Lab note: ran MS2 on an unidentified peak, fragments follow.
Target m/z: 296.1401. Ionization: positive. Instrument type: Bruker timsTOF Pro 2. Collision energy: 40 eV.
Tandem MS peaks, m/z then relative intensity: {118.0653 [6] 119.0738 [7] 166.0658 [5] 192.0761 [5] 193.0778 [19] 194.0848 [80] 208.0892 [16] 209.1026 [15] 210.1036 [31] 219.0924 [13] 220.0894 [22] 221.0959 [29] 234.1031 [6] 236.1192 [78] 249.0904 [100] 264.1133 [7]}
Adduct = [M+H]+
Formula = C17H17N3O2
Smiles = COC(C)C(=O)Nc1ccc(-n2ncc3ccccc32)cc1
